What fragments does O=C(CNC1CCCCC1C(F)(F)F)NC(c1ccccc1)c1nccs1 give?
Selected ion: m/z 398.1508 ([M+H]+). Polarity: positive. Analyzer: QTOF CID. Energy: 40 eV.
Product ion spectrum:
> 131.067,2
> 173.030,5
> 174.038,100
> 180.100,20
Ion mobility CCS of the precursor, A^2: 186.3
